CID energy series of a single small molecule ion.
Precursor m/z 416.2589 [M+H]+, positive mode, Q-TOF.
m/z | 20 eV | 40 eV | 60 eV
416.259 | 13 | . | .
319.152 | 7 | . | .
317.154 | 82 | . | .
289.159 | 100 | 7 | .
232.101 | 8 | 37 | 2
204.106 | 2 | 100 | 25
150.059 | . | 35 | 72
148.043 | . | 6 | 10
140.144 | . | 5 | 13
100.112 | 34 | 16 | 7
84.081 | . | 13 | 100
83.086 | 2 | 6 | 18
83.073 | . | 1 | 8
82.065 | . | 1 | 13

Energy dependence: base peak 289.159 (C13H25N2O3S+) at low CE -> 84.081 (C5H10N+) at high CE.
{"fragments": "317.154 C14H25N2O4S+, 289.159 C13H25N2O3S+, 232.101 C10H18NO3S+, 204.106 C9H18NO2S+, 150.059 C5H12NO2S+, 148.043 C5H10NO2S+, 140.144 C9H18N+, 100.112 C6H14N+", "formula": "C20H37N3O4S", "smiles": "CCCCS(=O)(=O)N1CCC(C(=O)NC(C)(C)C(=O)NCC2CCCC2)CC1"}
